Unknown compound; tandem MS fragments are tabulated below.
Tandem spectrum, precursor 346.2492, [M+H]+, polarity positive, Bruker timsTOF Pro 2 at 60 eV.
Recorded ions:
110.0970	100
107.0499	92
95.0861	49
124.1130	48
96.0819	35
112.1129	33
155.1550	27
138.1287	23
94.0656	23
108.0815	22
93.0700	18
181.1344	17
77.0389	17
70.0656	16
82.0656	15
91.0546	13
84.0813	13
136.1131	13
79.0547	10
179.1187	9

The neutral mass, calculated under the [M+H]+ assumption, is 346.2492 - 1.0073 = 345.2419 Da.
10 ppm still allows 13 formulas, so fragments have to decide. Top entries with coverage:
C20H31N3O2 +0.9 ppm, 100%
C15H32ClN7 +3.3 ppm, 95%
C13H28FN9O +5.3 ppm, 100%
Tied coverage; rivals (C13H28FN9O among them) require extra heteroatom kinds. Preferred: C20H31N3O2, +0.9 ppm, RDBE 7.
Main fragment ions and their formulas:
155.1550 C9H19N2+, loss of C11H13NO2
138.1287 C9H16N+, loss of C11H16N2O2
124.1130 C8H14N+, loss of C12H18N2O2
112.1129 C7H14N+, loss of C13H18N2O2
110.0970 C7H12N+, loss of C13H20N2O2
107.0499 C7H7O+, loss of C13H25N3O; hydroxybenzyl
96.0819 C6H10N+, loss of C14H22N2O2
95.0861 C7H11+, loss of C13H21N3O2
94.0656 C6H8N+, loss of C14H24N2O2
The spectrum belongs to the C20H31N3O2 compound N1(C(=O)NC(C)CCc2ccc(O)cc2)CCCC2CN(C)CCC21.
